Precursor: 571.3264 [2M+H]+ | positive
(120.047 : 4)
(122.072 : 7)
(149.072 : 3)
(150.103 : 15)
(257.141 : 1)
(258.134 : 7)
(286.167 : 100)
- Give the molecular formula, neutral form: C15H19N5O
- Annotated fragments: 286.167 C15H20N5O+; 258.134 C13H16N5O+; 150.103 C8H12N3+; 122.072 C6H8N3+
- Structure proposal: C1CCC1c1nnc(CNC(=O)c2cncc(C)c2)n1C
- Instrument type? Bruker timsTOF Pro 2
- CE: 20/40/60 eV combined
- Collision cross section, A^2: 238.3
